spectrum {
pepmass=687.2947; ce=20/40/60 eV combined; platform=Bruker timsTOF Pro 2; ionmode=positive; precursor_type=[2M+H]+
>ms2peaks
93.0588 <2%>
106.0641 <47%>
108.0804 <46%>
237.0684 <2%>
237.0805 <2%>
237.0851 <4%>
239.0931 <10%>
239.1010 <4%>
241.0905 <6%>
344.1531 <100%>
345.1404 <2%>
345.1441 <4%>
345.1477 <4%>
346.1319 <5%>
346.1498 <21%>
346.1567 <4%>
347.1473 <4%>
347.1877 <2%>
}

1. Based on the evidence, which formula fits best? C19H22ClN3O
2. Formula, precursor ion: C38H45Cl2N6O2+
3. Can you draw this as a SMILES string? Cc1ncccc1CN1CCCN(C(=O)c2ccccc2Cl)CC1
4. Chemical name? 1-(2-chlorobenzoyl)-4-[(2-methylpyridin-3-yl)methyl]-1,4-diazepane
